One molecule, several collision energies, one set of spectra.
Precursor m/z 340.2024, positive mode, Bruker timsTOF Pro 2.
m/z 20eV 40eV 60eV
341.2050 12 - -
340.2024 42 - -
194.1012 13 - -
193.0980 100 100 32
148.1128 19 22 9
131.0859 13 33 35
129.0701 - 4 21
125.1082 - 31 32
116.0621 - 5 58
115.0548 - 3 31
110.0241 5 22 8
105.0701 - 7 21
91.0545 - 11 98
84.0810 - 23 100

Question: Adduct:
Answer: [M+H]+
Question: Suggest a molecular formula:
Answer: C20H25N3O2
Question: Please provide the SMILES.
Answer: Cc1ccccc1C1CC1NC(=O)c1c(C)nc(C(C)(C)C)[nH]c1=O
